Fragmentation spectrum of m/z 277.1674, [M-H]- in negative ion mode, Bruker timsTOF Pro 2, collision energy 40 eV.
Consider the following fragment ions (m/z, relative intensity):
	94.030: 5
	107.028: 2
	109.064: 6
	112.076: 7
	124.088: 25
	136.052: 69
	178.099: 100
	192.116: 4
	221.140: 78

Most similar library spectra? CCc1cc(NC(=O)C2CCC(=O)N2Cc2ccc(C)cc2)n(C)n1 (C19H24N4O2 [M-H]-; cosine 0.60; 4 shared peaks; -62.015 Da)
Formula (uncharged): C14H22N4O2
Give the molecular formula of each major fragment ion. 221.140 C11H17N4O-; 178.099 C9H12N3O-; 136.052 C6H6N3O-
What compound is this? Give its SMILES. CCC(=O)N1CCC(C(=O)Nc2cn(C)nc2CC)C1
